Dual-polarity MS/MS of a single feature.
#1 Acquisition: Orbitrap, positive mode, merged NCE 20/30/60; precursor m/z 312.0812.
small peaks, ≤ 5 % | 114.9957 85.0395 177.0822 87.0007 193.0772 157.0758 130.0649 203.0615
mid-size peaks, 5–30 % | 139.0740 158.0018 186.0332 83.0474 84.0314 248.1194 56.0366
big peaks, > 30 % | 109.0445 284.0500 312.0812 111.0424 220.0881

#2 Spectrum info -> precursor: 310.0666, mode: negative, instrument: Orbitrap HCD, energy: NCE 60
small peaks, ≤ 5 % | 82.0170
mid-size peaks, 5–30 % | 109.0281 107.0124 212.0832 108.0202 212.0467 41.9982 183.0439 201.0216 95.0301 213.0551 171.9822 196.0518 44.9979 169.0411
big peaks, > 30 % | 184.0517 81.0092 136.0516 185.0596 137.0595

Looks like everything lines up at 311.0739 from 312.0812 as [M+H]+, 311.0739 from 310.0666 as [M-H]- neutral.
{"formula": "C13H14FN3O3S", "fragments": "from the [M-H]- precursor, 137.0595 C6H7N3O-, 136.0516 C6H6N3O-, 109.0281 C4H3N3O-, 108.0202 C4H2N3O-, 107.0124 C4HN3O-", "smiles": "c1cccc(F)c1CS(=O)(=O)Nc1cnc(OCC)nc1", "name": "N-(2-ethoxypyrimidin-5-yl)-1-(2-fluorophenyl)methanesulfonamide"}
